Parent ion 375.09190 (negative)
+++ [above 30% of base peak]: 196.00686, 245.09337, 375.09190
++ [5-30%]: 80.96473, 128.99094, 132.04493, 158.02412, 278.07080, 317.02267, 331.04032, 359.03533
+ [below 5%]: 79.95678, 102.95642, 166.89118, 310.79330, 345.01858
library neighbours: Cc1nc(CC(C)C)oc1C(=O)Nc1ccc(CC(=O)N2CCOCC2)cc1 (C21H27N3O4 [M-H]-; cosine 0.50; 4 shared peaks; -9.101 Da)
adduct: [M-H]-
formula: C19H18ClFN2O3
precursor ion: C19H17ClFN2O3-
smiles: O=C(Nc1ccc(CC(=O)N2CCOCC2)cc1)c1ccc(F)cc1Cl
instrument: Orbitrap ID-X
collision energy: NCE 20/45/60 merged
